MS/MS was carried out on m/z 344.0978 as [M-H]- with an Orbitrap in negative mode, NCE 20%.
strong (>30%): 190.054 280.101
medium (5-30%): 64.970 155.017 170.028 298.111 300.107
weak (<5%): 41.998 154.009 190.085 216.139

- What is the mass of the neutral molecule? 345.1046
- Calculated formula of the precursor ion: C15H19FNO5S-
- Exercise: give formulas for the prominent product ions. 280.101 C14H18NO3S-; 190.054 C7H12NO3S-; 155.017 C7H7O2S-
- m/z 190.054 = C7H12NO3S-
- Loss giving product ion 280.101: CHFO2
- Predicted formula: C15H20FNO5S
- Compute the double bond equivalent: 6
- Please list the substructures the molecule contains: carboxylic acid; sulfonamide; benzene ring; aryl fluoride
- Elucidated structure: Cc1cc(C(=O)O)c(F)c(S(=O)(=O)NCC2CCOCC2C)c1
